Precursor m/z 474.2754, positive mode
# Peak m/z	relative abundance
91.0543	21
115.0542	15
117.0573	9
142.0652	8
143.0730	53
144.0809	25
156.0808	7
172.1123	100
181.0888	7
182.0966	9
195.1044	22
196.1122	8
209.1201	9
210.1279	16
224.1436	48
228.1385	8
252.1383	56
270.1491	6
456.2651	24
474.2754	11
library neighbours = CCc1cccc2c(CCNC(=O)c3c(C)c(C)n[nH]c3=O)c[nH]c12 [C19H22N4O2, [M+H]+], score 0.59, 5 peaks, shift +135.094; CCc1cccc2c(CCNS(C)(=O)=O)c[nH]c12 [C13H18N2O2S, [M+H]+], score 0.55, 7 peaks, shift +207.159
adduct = [M+H]+
formula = C29H35N3O3
fragments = 252.1383 C17H18NO+; 224.1436 C16H18N+; 172.1123 C12H14N+; 144.0809 C10H10N+; 143.0730 C10H9N+
diagnostic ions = 91.0543 = benzyl/tropylium
smiles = CCc1cccc2c3c([nH]c12)C(CC)(CC(=O)NCC1CC(=O)N(Cc2ccccc2)C1)OCC3
instrument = Orbitrap ID-X, MSn scans merged into one pseudo-MS2
collision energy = NCE 15/20/40/60 merged
